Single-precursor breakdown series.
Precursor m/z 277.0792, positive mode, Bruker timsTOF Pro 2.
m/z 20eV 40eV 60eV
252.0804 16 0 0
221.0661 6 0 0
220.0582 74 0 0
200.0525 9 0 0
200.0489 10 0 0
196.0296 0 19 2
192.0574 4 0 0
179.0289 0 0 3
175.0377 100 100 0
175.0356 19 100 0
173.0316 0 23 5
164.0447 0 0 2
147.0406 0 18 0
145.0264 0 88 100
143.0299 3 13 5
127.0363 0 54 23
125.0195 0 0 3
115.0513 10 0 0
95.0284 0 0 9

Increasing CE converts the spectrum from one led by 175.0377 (C8H6F3O+) to one led by 145.0264 (C7H4F3+).
{"adduct": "[M+H]+", "fragments": "220.0582 C9H9F3NO2+; 175.0377 C8H6F3O+; 147.0406 C7H6F3+; 145.0264 C7H4F3+; 143.0299 C7H5F2O+", "formula": "C11H11F3N2O3", "smiles": "c1c(OCC(=O)NC(=O)NC)cccc1C(F)(F)F"}
